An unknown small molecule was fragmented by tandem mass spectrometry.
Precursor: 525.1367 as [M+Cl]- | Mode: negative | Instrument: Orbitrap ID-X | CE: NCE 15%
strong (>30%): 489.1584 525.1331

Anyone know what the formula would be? C26H26N4O4S
Name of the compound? N-(3-METHOXYPHENYL)-1-[3-(3-METHOXYPHENYL)-4-OXO-3H,4H-THIENO[3,2-D]PYRIMIDIN-2-YL]PIPERIDINE-3-CARBOXAMIDE
Propose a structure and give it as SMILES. COc1cccc(NC(=O)C2CCCN(c3nc4ccsc4c(=O)n3-c3cccc(OC)c3)C2)c1
